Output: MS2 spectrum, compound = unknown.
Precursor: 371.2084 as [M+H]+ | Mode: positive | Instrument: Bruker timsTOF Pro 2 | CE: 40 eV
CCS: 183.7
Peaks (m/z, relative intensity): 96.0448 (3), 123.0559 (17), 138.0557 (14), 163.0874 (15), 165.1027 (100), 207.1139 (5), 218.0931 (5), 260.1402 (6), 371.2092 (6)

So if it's [M+H]+, the molecule itself is 371.2084 - 1.0073 = 370.2011 Da.
Candidate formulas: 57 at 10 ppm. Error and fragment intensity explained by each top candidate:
C20H26N4O3 +1.7 ppm, 100%
C15H27ClN8O +4.0 ppm, 100%
C14H27N8O2P +4.5 ppm, 100%
C13H23FN10O2 +5.9 ppm, 100%
Coverage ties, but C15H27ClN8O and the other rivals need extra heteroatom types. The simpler C20H26N4O3 is right (+1.7 ppm; RDBE 10).
Here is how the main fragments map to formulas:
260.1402 C14H18N3O2+, loss of C6H9NO
165.1027 C9H13N2O+, loss of C11H14N2O2
163.0874 C9H11N2O+, loss of C11H16N2O2
138.0557 C7H8NO2+, loss of C13H19N3O
123.0559 C6H7N2O+, loss of C14H20N2O2
Verdict: CC(C)c1cc(C(=O)N2CCC(Oc3cccnc3N3CCCC3)C2)no1 (formula C20H26N4O3).
